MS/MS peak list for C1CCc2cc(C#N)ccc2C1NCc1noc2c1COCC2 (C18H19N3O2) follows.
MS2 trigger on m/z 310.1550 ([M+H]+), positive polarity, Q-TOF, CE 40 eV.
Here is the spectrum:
# over 30%
156.083 [C11H10N+]
# 5 to 30%
126.056 [C6H8NO2+] 128.064 [C10H8+] 129.071 [C10H9+] 138.056 [C7H8NO2+] 155.071 155.083 [C7H11N2O2+]
